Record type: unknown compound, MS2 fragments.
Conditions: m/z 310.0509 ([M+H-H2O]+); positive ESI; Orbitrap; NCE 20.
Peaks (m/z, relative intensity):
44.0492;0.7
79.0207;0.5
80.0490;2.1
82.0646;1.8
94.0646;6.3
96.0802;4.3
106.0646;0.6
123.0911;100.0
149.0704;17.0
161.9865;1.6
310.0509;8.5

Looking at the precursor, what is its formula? C14H14Cl2N3O+
Peak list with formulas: 149.0704 C8H9N2O+; 123.0911 C7H11N2+; 94.0646 C6H8N+
The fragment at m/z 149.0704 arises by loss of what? C6H5Cl2N
Q: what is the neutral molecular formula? C14H15Cl2N3O2
Write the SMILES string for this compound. Cn1cccc1C(O)CNC(=O)Nc1ccc(Cl)c(Cl)c1
